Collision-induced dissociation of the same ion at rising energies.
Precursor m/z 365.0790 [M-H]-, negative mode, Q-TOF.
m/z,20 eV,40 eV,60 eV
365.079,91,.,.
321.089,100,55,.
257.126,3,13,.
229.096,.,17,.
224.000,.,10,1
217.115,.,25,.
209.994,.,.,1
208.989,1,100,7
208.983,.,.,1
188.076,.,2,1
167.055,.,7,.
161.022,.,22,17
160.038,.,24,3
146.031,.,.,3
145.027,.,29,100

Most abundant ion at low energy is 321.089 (C13H16F3N2O2S-); at high energy it is 145.027 (C7H4F3-).
FRAGMENTS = 321.089 C13H16F3N2O2S-; 224.000 C7H5F3NO2S-; 208.989 C7H4F3O2S-; 145.027 C7H4F3-
FORMULA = C14H17F3N2O4S
SMILES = CC(C(=O)O)N1CCN(S(=O)(=O)c2ccc(C(F)(F)F)cc2)CC1
